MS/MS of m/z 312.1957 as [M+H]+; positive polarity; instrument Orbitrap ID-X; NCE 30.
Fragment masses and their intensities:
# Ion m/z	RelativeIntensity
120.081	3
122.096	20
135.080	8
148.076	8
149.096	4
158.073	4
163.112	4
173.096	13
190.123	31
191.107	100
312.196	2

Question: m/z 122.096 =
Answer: C8H12N+
Question: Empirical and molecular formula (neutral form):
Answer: C20H25NO2
Question: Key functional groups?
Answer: amide, methoxy, benzene ring
Question: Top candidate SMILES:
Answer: COc1ccc(CCCC(=O)Nc2cc(C)ccc2C)cc1C
